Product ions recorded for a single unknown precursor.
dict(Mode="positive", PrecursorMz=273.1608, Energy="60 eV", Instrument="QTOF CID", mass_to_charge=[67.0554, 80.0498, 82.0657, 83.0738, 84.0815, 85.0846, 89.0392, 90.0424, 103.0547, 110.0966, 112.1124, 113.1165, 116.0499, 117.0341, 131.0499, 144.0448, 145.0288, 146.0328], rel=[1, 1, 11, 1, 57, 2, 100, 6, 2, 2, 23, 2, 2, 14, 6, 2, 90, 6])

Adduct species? [M+H]+
Write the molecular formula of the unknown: C16H20N2O2
Translate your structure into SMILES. c1(C(=O)NC2CCCN(CC)C2)coc2ccccc12
